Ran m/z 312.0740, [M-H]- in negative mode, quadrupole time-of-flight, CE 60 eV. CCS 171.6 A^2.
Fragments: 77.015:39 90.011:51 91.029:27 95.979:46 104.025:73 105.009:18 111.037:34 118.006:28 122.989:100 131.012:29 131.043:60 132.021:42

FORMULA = C12H13F2N5OS
SMILES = Cn1ncc(C(=O)Nc2nc(C3(C)CC3)ns2)c1C(F)F
NAME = 5-(difluoromethyl)-1-methyl-N-[3-(1-methylcyclopropyl)-1,2,4-thiadiazol-5-yl]-1H-pyrazole-4-carboxamide
